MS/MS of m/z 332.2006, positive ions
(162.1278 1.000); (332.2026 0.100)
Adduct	[M+H]+
Formula	C23H25NO
Groups	ketone, tertiary amine, benzene ring
Smiles	C(CN(Cc1ccccc1)C(C)C)C(=O)c1ccc2ccccc2c1
Instrument	Orbitrap ID-X
Collision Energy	15% (normalized)
